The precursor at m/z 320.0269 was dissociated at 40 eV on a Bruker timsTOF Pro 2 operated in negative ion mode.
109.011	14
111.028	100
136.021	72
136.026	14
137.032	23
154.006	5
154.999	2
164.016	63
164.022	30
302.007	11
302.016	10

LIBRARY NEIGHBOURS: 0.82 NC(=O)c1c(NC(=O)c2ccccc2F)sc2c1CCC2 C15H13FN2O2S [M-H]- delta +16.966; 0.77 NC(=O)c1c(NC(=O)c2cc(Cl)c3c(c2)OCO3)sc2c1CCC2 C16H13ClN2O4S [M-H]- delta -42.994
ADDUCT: [M-H]-
FORMULA: C14H12ClN3O2S
NEUTRAL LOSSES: H2O (water) to 302.016
GROUPS: amide, pyridine, thiophene, aryl chloride
SMILES: NC(=O)c1c(NC(=O)c2cc(Cl)ccn2)sc2c1CCC2
